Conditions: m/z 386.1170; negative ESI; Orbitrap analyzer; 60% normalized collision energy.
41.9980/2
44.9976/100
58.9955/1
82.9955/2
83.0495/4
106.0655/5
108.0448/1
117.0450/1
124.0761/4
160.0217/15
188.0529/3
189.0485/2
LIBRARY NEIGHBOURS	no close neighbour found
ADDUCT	[M+HCOO]-
NEUTRAL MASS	341.1198
FORMULA	C18H19N3O2S
RDBE	11
SMILES	C(CC(=O)NCc1cccnc1-c1cccs1)c1c(C)noc1C
